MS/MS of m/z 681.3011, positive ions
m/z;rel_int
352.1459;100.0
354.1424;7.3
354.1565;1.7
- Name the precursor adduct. [2M+Na]+
- Elemental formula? C18H23N3OS
- Main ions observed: 352.1459 C18H23N3NaOS+
- Instrument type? Bruker timsTOF Pro 2
- Collision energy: 40 eV
- CCS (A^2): 264.7
